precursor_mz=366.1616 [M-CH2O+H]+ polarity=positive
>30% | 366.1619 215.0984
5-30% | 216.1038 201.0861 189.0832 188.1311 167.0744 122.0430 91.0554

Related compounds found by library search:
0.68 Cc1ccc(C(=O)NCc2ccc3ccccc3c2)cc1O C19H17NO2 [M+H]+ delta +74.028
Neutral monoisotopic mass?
395.1645
Which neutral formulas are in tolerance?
C22H22FN3O3 (+0.9 ppm), C22H25N3O2S (-4.7 ppm), C20H19F2N7 (-5.3 ppm), C15H25N9S2 (-6.4 ppm), C19H26FN3O3S (-7.6 ppm); 104 CHNOPSFCl formulas within 10 ppm
Give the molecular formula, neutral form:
C22H22FN3O3
Give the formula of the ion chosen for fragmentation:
C21H21FN3O2+
Assign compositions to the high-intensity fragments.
216.1038 C13H14NO2+, 215.0984 C13H12FN2+, 189.0832 C11H10FN2+
Putative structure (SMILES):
COc1ccccc1CNC(=O)C1CCOC1c1cnn(-c2ccccc2F)c1
Compound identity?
(2S,3S)-2-[1-(2-fluorophenyl)-1H-pyrazol-4-yl]-N-[(2-methoxyphenyl)methyl]oxolane-3-carboxamide
MS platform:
Bruker timsTOF Pro 2
Energy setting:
stepped 20/40/60 eV
CCS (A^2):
192.6
